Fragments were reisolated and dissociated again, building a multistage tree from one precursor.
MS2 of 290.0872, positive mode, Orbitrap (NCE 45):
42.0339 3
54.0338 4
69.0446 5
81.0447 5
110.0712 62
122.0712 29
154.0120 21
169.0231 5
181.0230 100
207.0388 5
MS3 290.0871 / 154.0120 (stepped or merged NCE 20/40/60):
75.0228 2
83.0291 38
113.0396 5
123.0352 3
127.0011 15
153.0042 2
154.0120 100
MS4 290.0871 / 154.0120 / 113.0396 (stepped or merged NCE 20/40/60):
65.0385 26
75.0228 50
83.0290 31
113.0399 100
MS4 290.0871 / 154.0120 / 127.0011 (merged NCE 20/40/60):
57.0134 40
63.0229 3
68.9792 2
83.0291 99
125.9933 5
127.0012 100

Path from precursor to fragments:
C13H13FN5S+, minus C6H8N4 gives C7H5FNS+, minus CHN gives C6H4FS+
Question: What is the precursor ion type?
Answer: [M+H]+
Question: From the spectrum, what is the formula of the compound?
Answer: C13H12FN5S
Question: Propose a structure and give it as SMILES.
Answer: Cc1nc(C2CN(c3nc4cccc(F)c4s3)C2)n[nH]1
